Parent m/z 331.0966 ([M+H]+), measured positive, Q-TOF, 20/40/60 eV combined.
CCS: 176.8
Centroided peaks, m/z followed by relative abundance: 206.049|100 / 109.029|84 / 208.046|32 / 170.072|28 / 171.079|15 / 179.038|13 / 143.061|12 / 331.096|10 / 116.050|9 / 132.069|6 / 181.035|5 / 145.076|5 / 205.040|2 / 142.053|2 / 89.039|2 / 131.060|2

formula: C16H15ClN4O2
smiles: Cc1ccc(CNC(=O)c2ccoc2C)c(-n2cc(Cl)cn2)n1
